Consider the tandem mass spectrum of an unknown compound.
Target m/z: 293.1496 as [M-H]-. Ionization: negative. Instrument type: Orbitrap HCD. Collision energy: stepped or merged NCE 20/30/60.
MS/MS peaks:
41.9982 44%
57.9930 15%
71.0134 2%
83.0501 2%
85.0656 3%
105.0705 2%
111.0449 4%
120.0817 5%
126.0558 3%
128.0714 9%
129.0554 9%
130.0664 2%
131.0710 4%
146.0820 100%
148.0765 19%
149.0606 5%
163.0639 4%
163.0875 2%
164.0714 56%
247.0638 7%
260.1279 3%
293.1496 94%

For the [M-H]- case the neutral comes to 293.1496 + 1.0073 = 294.1569 Da.
Considering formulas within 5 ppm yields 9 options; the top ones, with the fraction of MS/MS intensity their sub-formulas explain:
C9H23N6O3P -0.2 ppm, 70%
C10H23ClN6O2 -0.8 ppm, 30%
C8H19FN8O3 +1.6 ppm, 96%
C15H22N2O4 -3.7 ppm, 96%
Result: C15H22N2O4 (-3.7 ppm, RDBE 6). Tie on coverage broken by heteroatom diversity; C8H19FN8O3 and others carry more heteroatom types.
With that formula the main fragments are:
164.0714 C9H10NO2-, loss of C6H11NO2
148.0765 C9H10NO-, loss of C6H11NO3
146.0820 C6H12NO3-, loss of C9H9NO
57.9930 CNO2-, loss of C14H21NO2
41.9982 CNO-, loss of C14H21NO3; cyanate
Structure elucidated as Cc1cc(C)cc(C(=O)NOCCCCCC(=O)NO)c1; its formula is C15H22N2O4.
